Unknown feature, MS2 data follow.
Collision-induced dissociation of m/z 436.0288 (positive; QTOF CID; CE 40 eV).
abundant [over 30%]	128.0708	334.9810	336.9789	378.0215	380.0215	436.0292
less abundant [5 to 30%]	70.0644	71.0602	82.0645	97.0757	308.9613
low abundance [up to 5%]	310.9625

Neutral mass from [M+H]+: 436.0288 - 1.0073 = 435.0215 Da.
Allowing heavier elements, C16H14BrF4N3O2 fits at +2.2 ppm (RDBE 9).
Top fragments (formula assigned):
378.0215 C14H13BrF4N3+, loss of C2H2O2
334.9810 C12H8BrF4N2+, loss of C4H7NO2
128.0708 C6H10NO2+, loss of C10H5BrF4N2
97.0757 C5H9N2+, loss of C11H6BrF4NO2
82.0645 C5H8N+, loss of C11H7BrF4N2O2
71.0602 C3H7N2+, loss of C13H8BrF4NO2
70.0644 C4H8N+, loss of C12H7BrF4N2O2
Cleaved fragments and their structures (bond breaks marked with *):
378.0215 *N1CCN(c2cc(C(F)(F)F)nc3c(F)cc(Br)cc23)CC1
128.0708 *CCN(CC*)C(=O)CO
The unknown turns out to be 1-{4-[6-bromo-8-fluoro-2-(trifluoromethyl)quinolin-4-yl]piperazin-1-yl}-2-hydroxyethan-1-one; its formula is C16H14BrF4N3O2 and its SMILES is O=C(CO)N1CCN(c2cc(C(F)(F)F)nc3c(F)cc(Br)cc23)CC1.
